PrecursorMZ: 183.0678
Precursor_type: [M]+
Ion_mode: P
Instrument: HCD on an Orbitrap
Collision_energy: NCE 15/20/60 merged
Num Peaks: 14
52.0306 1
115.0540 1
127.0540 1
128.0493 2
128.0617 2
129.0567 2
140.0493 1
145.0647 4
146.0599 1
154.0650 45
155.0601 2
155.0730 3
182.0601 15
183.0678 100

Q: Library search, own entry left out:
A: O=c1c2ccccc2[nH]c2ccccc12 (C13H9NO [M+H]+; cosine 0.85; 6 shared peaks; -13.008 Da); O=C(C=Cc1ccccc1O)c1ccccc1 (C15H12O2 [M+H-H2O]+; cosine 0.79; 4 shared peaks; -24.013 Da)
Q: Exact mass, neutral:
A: 183.0684
Q: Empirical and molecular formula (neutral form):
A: C12H9NO
Q: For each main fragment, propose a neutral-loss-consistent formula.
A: 182.0601 C12H8NO+, 154.0650 C11H8N+
Q: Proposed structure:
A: c1ccc2c(c1)Nc1ccccc1O2
Q: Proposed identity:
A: Phenoxazine
